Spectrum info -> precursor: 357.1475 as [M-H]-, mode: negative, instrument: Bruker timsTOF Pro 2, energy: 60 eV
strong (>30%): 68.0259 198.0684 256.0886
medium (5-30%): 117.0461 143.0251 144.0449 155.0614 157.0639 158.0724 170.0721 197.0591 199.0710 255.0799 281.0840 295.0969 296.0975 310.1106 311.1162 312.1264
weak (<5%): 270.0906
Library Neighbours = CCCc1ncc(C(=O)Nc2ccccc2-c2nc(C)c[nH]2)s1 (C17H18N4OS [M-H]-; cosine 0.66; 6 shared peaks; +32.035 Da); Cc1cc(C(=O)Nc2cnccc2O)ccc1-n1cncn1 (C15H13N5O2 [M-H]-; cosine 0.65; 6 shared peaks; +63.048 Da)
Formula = C20H18N6O
Fragments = 256.0886 C17H10N3-; 198.0684 C11H8N3O-; 170.0721 C10H8N3-; 158.0724 C9H8N3-; 155.0614 C10H7N2-; 68.0259 C2H2N3-
Smiles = Cc1c[nH]c(-c2ccccc2NC(=O)c2ccc(-n3cncn3)c(C)c2)n1
